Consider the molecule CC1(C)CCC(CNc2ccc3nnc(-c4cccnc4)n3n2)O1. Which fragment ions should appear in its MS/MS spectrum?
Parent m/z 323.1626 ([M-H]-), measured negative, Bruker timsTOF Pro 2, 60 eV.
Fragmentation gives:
strong (>30%): 117.0457 168.0565 196.0631
medium (5-30%): 141.0454 158.0598 169.0515 171.0659 184.0657 211.0707
weak (<5%): 132.0452
CCS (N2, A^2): 181.6
